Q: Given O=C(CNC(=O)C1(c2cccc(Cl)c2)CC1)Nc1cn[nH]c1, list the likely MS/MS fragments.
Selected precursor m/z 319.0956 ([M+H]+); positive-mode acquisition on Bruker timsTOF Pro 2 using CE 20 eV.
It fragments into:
strong (>30%): 84.0557 [C3H6N3+] 151.0308 [C9H8Cl+] 179.0262 [C10H8ClO+] 208.0532 [C11H11ClNO+] 236.0470 [C12H11ClNO2+]
weak (<5%): 115.0554 [C9H7+] 116.0602 [C9H8+]
